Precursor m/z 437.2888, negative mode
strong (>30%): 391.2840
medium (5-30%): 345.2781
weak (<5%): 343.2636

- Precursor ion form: [M+HCOO]-
- Formula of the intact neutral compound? C24H40O4
- Which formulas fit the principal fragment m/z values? 391.2840 C24H39O4-, 345.2781 C23H37O2-
- How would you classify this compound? Steroids and steroid derivatives / Bile acids, alcohols and derivatives
- NP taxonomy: Terpenoids; Steroids
- Write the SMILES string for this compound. CC(CCC(=O)O)C1CCC2C3CCC4CC(O)CCC4(C)C3CC(O)C12C
- Which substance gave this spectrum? Deoxycholic acid
- Reported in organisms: Homo sapiens
- MS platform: Orbitrap ID-X
- Energy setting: NCE 15/20/60 merged
